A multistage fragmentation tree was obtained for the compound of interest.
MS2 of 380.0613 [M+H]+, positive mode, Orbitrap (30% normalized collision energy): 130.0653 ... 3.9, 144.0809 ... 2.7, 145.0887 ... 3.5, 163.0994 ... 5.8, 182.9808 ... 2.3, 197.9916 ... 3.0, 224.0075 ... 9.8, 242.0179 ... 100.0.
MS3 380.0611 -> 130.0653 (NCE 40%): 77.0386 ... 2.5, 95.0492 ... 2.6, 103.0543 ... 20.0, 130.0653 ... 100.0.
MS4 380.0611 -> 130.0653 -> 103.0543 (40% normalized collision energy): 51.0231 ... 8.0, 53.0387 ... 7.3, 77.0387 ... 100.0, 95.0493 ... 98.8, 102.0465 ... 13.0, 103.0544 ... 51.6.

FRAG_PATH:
C16H19BrN3O3+ -(C7H11BrN2O3)-> C9H8N+ -(CHN)-> C8H7+
FORMULA: C16H18BrN3O3
SMILES: Cc1cc(CNC(=O)N2CCOC(c3ccccc3Br)C2)on1
